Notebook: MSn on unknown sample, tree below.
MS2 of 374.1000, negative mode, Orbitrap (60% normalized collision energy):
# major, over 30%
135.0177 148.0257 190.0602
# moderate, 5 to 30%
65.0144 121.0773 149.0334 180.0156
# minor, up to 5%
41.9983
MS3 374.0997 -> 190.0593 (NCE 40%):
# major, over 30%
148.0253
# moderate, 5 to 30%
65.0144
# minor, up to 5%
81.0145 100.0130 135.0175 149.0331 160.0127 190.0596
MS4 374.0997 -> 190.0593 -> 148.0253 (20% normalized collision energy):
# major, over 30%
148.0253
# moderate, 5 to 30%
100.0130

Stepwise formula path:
C15H16ClF3N5O- -(C8H9ClN2O)-> C7H7F3N3- -(C2H4N)-> C5H3F3N2-
Precursor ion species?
[M+Cl]-
What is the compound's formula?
C15H16F3N5O
Candidate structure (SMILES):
Cc1cc(NC(=O)N2CCn3nc(C(F)(F)F)cc3C2)cc(C)n1
